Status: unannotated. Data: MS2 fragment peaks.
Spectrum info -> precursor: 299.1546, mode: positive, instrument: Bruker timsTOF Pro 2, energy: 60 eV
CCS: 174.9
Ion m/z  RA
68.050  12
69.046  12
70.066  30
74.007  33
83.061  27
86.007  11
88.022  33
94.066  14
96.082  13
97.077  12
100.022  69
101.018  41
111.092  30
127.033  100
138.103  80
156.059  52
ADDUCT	[M+H]+
FORMULA	C13H22N4O2S
SMILES	CCOC(=O)C(C)N1CCN(c2nc(CC)ns2)CC1
NAME	ethyl 2-[4-(3-ethyl-1,2,4-thiadiazol-5-yl)piperazin-1-yl]propanoate
